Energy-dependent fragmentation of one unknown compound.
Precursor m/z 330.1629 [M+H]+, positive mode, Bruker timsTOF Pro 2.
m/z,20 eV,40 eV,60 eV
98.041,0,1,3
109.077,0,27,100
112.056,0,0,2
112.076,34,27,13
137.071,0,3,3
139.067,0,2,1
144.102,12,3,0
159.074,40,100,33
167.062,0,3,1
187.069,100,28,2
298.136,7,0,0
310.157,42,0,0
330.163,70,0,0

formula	C15H21F2N3O3
smiles	n1(C(F)F)nc(C)c(CC(=O)NC2CCC(C(=O)OC)C2)c1C
